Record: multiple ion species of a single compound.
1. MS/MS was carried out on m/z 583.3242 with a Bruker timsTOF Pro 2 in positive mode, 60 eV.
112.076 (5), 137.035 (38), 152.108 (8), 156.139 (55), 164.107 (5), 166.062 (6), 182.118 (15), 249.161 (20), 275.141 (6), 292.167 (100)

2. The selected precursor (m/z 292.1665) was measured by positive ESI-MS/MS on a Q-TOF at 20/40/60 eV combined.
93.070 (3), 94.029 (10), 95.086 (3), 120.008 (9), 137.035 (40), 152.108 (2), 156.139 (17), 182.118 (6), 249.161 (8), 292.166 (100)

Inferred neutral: 291.1585 from 583.3242 as [2M+H]+, 291.1592 from 292.1665 as [M+H]+
Question: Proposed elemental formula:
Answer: C15H21N3O3
Question: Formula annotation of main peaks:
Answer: from the [2M+H]+ precursor, 292.167 C15H22N3O3+; 249.161 C14H21N2O2+; 182.118 C10H16NO2+; 156.139 C9H18NO+; 137.035 C6H5N2O2+
Question: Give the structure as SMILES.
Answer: CC1N(C(=O)c2cc(C(N)=O)c[nH]2)CCC12CCOCC2
Question: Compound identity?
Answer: 5-{1-methyl-8-oxa-2-azaspiro[4.5]decane-2-carbonyl}-1H-pyrrole-3-carboxamide
